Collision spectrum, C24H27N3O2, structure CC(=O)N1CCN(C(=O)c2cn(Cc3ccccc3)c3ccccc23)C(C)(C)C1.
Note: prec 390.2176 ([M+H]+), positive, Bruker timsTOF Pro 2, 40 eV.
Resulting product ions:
(91.056 100.0);
(141.103 3.8);
(206.097 6.6);
(234.092 95.2);
(277.135 6.9)
CCS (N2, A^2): 198.1
